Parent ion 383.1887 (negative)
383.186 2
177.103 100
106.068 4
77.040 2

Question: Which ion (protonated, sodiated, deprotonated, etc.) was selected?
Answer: [M-H]-
Question: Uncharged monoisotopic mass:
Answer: 384.1962
Question: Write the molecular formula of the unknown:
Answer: C21H25FN4O2
Question: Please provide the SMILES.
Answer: c1cccc(CNC(=O)C(C)NC(=O)NC2CCN(c3ccccc3F)C2)c1
Question: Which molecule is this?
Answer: N-benzyl-2-({[1-(2-fluorophenyl)pyrrolidin-3-yl]carbamoyl}amino)propanamide
Question: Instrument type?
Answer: Bruker timsTOF Pro 2
Question: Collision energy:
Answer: stepped 20/40/60 eV
Question: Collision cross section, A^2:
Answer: 193.5
